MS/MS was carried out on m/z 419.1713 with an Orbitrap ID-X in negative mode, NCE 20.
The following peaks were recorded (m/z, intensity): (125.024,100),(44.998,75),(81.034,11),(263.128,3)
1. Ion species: [M+HCOO]-
2. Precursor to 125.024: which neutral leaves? C16H22O5
3. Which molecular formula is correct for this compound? C21H26O6
4. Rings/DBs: 9
5. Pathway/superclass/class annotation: Terpenoids > Sesquiterpenoids > Drimane sesquiterpenoids
6. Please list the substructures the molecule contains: ester; lactone; aldehyde; alcohol
7. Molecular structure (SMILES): CC1(C)CCCC2(C)C1C(OC(=O)C=CC=CC=O)C=C1COC(=O)C12O
8. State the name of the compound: Ustusolate e
9. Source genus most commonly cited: Aspergillus
